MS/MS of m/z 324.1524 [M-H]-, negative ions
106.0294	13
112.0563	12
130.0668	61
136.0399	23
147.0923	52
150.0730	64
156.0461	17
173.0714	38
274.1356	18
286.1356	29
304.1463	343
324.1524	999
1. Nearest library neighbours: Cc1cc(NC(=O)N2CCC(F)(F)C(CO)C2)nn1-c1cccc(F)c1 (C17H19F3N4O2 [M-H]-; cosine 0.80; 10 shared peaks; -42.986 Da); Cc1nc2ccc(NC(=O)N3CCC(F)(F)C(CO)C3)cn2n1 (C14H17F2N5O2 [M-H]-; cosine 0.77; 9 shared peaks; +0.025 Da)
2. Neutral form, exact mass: 325.1602
3. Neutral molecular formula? C16H21F2N3O2
4. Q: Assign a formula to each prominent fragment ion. 304.1463 C16H19FN3O2-, 173.0714 C10H9N2O-, 147.0923 C9H11N2-, 130.0668 C6H9FNO-
5. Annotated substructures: alcohol, urea, pyridine, piperidine
6. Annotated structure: O=C(Nc1cnc2c(c1)CCCC2)N1CCC(F)(F)C(CO)C1
7. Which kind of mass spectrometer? Orbitrap ID-X
8. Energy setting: NCE 20
